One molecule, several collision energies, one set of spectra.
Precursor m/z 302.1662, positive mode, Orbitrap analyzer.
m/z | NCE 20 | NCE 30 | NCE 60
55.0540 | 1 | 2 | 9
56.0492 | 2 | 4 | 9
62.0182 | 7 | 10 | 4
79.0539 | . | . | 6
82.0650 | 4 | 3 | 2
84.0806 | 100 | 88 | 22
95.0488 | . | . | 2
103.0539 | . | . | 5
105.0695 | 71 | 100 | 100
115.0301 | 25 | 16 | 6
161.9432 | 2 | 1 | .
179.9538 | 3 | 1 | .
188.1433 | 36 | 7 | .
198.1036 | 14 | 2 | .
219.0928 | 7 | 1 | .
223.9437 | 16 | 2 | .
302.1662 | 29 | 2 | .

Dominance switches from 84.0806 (C5H10N+) to 105.0695 (C8H9+) across the collision energy range.
ADDUCT	[M+H]+
FRAGMENTS	198.1036 C9H13FN3O+; 188.1433 C13H18N+; 115.0301 C4H4FN2O+; 105.0695 C8H9+; 84.0806 C5H10N+
FORMULA	C17H20FN3O
SMILES	CC(c1ccccc1)N1CCC(Oc2ncc(F)cn2)CC1
